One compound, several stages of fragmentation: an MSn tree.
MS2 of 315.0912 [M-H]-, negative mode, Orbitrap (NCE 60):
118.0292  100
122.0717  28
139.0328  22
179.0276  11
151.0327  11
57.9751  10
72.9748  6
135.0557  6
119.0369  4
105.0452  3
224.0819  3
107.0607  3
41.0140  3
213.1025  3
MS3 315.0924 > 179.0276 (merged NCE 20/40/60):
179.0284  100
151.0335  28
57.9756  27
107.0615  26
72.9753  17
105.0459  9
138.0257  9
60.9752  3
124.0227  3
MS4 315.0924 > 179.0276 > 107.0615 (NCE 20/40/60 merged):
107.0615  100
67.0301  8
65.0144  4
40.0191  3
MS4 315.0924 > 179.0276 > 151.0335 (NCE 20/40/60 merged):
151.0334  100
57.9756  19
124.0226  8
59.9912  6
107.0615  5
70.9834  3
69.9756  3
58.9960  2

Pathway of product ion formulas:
C15H15N4O2S- -(C7H8N2O)-> C8H7N2OS- -(C2OS)-> C6H7N2-
C15H15N4O2S- -(C7H8N2O)-> C8H7N2OS- -(CO)-> C7H7N2S-
{"formula": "C15H16N4O2S", "smiles": "Cc1cc(C)nc(SCC(=O)NN=Cc2cccc(O)c2)n1"}
